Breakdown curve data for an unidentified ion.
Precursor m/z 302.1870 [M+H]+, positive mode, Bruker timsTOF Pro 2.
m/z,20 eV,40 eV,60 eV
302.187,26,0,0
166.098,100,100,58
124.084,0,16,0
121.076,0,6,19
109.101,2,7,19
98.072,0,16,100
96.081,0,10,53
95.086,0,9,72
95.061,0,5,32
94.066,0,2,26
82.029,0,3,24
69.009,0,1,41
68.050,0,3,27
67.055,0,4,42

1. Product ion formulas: 166.098 C8H12N3O+, 121.076 C7H9N2+, 109.101 C8H13+, 96.081 C6H10N+, 95.086 C7H11+, 95.061 C5H7N2+, 94.066 C6H8N+, 82.029 C4H4NO+
2. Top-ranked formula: C17H23N3O2
3. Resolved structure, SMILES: O=C1CC(c2noc(CC3CC4CCC3C4)n2)CN1C1CC1
4. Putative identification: 4-[5-({bicyclo[2.2.1]heptan-2-yl}methyl)-1,2,4-oxadiazol-3-yl]-1-cyclopropylpyrrolidin-2-one
